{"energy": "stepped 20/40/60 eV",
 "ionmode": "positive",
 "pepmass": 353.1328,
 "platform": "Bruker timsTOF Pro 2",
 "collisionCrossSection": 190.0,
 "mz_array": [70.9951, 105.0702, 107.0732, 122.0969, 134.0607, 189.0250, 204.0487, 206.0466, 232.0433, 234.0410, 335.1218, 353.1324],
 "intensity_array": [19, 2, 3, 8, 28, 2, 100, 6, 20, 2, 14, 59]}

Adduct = [M+H]+
Formula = C20H20N2O2S
Fragments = 335.1218 C20H19N2OS+; 232.0433 C12H10NO2S+; 204.0487 C11H10NOS+; 134.0607 C8H8NO+; 122.0969 C8H12N+
Neutral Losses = H2O (water) to 335.1218
Rdbe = 12
Smiles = COc1cccc(-c2nc(CC(=O)Nc3ccc(C)cc3C)cs2)c1
